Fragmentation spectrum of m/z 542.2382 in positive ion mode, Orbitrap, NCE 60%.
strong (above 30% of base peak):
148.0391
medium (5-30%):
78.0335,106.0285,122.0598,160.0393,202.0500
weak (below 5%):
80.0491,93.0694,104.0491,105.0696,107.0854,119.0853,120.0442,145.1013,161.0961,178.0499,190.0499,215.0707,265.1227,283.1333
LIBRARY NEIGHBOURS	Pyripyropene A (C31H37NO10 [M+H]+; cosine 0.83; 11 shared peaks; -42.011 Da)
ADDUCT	[M+H]+
CANDIDATE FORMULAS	C29H35NO9 (-0.5 ppm), C17H42Cl2FN9OS2 (-1.0 ppm), C25H32ClN9O3 (-1.4 ppm), C28H33F2N5O2S (-2.5 ppm), C23H37ClN7O4P (-4.4 ppm); 177 CHNOPSFCl formulas within 5 ppm
FORMULA	C29H35NO9
PRECURSOR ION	C29H36NO9+
FRAGMENTS	202.0500 C11H8NO3+, 160.0393 C9H6NO2+, 119.0853 C9H11+, 80.0491 C5H6N+, 78.0335 C5H4N+
SMILES	CC(=O)OCC1(C)C(OC(C)=O)CCC2(C)C1CC(O)C1(C)Oc3cc(-c4cccnc4)oc(=O)c3C(O)C21
NAME	7-deacetylpyripyropene A
REPORTED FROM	Neosartorya pseudofischeri, Aspergillus fumigatus, Aspergillus fischeri
